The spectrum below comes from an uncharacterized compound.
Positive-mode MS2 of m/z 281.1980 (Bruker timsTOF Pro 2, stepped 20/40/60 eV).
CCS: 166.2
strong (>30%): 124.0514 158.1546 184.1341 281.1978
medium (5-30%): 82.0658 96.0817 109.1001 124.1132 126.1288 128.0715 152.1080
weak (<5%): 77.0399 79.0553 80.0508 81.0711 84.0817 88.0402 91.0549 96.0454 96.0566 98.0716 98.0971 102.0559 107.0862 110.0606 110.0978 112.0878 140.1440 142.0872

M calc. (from [M+H]+): 281.1980 - 1.0073 = 280.1907 Da
Tolerance 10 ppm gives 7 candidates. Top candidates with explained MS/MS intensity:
C11H25FN4O3 -1.2 ppm, 35%
C14H24N4O2 +2.8 ppm, 98%
C9H25ClN8 +5.9 ppm, 61%
Unlike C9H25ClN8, C14H24N4O2 can explain m/z 184.1341, namely as C10H18NO2+.
The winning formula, C14H24N4O2, shows a +2.8 ppm deviation and RDBE 5.
My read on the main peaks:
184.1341 C10H18NO2+, loss of C4H7N3
158.1546 C9H20NO+, loss of C5H5N3O
126.1288 C8H16N+, loss of C6H9N3O2
124.1132 C8H14N+, loss of C6H11N3O2
124.0514 C5H6N3O+, loss of C9H19NO
Rough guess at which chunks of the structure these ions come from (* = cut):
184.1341 *C(=O)N1CCCC1(CCC)COC
158.1546 *N1CCCC1(CCC)COC
126.1288 *CC1(CCC)CCCN1*
124.1132 *CC1(CCC)CCCN1*
These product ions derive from CCCC1(COC)CCCN1C(=O)Nc1ccnn1C, molecular formula C14H24N4O2.
